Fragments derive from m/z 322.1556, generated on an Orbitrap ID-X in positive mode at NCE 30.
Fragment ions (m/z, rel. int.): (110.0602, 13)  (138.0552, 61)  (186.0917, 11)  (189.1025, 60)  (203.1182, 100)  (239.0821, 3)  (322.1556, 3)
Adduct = [M+H]+
Formula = C19H19N3O2
Smiles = Cc1ccc(C(=O)N2CCCCC2c2nc3ccccc3o2)nc1
